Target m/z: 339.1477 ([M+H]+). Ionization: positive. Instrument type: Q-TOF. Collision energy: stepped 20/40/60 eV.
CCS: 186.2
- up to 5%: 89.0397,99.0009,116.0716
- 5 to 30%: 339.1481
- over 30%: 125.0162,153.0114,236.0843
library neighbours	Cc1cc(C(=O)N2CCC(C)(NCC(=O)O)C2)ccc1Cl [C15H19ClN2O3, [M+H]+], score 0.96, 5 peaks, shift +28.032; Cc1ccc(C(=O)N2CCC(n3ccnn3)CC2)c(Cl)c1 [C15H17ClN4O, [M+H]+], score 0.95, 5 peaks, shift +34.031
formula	C17H23ClN2O3
precursor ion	C17H24ClN2O3+
smiles	c1(C(=O)N2CCC(N(CC)CC(=O)O)CC2)ccc(Cl)c(C)c1
